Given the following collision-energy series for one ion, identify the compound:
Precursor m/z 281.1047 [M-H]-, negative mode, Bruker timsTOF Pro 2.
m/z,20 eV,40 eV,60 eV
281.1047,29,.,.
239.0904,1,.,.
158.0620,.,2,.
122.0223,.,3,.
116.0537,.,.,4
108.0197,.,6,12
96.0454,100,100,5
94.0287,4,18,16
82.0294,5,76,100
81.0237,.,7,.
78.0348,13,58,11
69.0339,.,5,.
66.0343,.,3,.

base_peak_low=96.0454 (C5H6NO-); base_peak_high=82.0294 (C4H4NO-)
State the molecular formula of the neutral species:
C15H14N4O2
Inferred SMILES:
c1c(CC(=O)Nc2ccnn2-c2ccccc2)noc1C
